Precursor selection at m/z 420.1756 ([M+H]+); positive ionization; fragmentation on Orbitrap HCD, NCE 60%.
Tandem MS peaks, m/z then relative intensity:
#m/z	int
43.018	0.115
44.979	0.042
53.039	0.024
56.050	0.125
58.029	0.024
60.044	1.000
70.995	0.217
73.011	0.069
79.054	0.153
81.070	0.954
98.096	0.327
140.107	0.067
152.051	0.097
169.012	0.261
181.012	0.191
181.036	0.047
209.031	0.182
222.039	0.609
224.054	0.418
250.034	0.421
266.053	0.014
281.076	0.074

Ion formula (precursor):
C21H27FN3O3S+
The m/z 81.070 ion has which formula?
C6H9+
Which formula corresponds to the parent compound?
C21H26FN3O3S
Substructures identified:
amide; methoxy; benzene ring; thiazole; aryl fluoride
In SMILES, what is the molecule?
COc1ccc(-c2nc(C)c(C(=O)N(C)C3CCC(NC(C)=O)CC3)s2)c(F)c1
